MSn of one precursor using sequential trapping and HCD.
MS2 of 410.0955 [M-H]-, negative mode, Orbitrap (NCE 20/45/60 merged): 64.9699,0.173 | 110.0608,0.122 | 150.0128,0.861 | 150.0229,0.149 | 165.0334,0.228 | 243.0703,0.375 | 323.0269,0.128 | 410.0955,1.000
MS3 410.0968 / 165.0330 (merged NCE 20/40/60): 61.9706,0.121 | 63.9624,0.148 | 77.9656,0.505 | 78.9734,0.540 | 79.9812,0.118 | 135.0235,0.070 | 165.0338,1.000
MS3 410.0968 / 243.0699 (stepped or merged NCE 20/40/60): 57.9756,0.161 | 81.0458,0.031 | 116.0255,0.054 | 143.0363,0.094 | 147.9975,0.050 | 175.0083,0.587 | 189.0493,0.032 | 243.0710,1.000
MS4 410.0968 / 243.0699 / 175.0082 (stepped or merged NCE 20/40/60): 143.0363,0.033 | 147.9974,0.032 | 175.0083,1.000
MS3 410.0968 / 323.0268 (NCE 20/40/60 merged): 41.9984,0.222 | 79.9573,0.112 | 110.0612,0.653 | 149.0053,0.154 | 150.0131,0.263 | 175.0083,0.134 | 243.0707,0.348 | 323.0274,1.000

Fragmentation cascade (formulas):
C16H20N5O4S2-, minus C12H11N3OS gives C4H9N2O3S-
C16H20N5O4S2-, minus C4H9NO gives C12H11N4O3S2-
1. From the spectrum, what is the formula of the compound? C16H21N5O4S2
2. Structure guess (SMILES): O=C(Nc1cccc2nsnc12)C1CCN(S(=O)(=O)N2CCOCC2)CC1
3. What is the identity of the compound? N-(2,1,3-BENZOTHIADIAZOL-4-YL)-1-(MORPHOLINE-4-SULFONYL)PIPERIDINE-4-CARBOXAMIDE
